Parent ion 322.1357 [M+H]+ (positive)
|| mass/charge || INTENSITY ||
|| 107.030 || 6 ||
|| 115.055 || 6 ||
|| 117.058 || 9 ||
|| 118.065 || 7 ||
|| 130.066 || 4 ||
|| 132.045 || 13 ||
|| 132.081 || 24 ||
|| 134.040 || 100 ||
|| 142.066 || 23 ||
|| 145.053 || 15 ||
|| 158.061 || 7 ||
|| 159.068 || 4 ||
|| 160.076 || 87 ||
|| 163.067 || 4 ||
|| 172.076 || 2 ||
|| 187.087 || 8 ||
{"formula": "C19H16FN3O", "smiles": "N#Cc1ccc(CN2CCC3(C2)C(=O)Nc2ccccc23)c(F)c1", "instrument": "Bruker timsTOF Pro 2", "collision_energy": "40 eV"}
